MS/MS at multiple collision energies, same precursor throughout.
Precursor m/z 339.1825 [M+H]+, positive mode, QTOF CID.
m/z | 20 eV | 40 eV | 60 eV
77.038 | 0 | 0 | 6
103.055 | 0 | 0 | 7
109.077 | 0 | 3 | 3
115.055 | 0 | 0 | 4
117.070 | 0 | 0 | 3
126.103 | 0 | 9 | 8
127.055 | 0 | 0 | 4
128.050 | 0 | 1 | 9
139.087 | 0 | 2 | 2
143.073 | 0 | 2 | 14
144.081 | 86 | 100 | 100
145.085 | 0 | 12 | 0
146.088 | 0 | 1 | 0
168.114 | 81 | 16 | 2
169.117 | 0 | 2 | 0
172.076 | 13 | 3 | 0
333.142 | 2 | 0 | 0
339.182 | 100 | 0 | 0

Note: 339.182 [C19H23N4O2+] is the top peak at low CE, replaced by 144.081 [C10H10N+] once the energy is high.
Molecular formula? C19H22N4O2
Connectivity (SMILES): Cc1nc(C2CCCN(C(=O)Cc3cn(C)c4ccccc34)C2)no1
